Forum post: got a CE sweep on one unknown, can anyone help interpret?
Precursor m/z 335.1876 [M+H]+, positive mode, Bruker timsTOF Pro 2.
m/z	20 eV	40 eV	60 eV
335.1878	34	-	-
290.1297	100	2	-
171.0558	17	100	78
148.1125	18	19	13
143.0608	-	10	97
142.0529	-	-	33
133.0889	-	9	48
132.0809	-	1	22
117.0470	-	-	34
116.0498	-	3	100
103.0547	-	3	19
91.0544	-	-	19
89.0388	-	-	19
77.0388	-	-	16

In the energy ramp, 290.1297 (C18H16N3O+) starts as the base peak and 116.0498 (C8H6N+) ends as it.
Which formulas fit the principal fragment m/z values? 290.1297 C18H16N3O+, 171.0558 C10H7N2O+, 148.1125 C10H14N+, 143.0608 C9H7N2+, 142.0529 C9H6N2+, 133.0889 C9H11N+, 132.0809 C9H10N+, 116.0498 C8H6N+. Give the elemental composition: C20H22N4O. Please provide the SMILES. O=C(NC(CN(C)C)c1ccccc1)c1ccc(-n2cccn2)cc1.
